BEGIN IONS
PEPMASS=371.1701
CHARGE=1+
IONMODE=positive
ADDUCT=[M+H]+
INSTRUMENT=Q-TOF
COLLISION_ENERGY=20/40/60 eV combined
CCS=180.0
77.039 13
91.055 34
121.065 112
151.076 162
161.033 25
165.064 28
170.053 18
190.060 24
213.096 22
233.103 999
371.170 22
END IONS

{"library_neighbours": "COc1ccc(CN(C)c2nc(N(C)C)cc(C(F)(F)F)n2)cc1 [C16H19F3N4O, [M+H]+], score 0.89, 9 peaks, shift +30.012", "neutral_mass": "370.1617", "formula": "C17H21F3N4O2", "diagnostic_ions": "121.065 = methoxybenzyl, 91.055 = benzyl/tropylium", "groups": "methoxy; benzene ring; pyrimidine; trifluoromethyl", "smiles": "COc1ccc(CN(C)c2nc(N(C)C)cc(C(F)(F)F)n2)c(OC)c1"}
